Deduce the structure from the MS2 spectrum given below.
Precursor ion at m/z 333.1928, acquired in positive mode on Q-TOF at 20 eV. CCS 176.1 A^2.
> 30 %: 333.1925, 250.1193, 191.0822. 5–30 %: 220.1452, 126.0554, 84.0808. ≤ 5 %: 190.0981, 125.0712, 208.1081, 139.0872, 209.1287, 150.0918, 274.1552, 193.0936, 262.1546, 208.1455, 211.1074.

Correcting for [M+H]+, the parent compound comes out at 333.1928 - 1.0073 = 332.1855 Da.
Against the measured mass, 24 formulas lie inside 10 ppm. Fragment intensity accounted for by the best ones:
C10H24N10OS 0.0 ppm, 97%
C17H24N4O3 +2.1 ppm, 99%
C12H25ClN8O +4.6 ppm, 92%
Formula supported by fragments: C17H24N4O3, +2.1 ppm, RDBE 8.
The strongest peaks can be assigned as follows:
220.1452 C12H18N3O+, loss of C5H7NO2
208.1081 C10H14N3O2+, loss of C7H11NO
191.0822 C10H11N2O2+, loss of C7H14N2O
190.0981 C10H12N3O+, loss of C7H13NO2
126.0554 C6H8NO2+, loss of C11H17N3O
125.0712 C6H9N2O+, loss of C11H16N2O2
84.0808 C5H10N+, loss of C12H15N3O3; tetrahydropyridinium (piperidine type)
Suggested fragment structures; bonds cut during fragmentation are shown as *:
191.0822 *C(=O)N1CC(C(=O)N2CCCCC2*)C1
126.0554 *C(=O)C1CN(C(C)=O)C1
125.0712 *c1nnc(C2CCC2)o1
84.0808 *C1CCCCN1*
Candidate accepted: CC(=O)N1CC(C(=O)N2CCCCC2c2nnc(C3CCC3)o2)C1, C17H24N4O3.
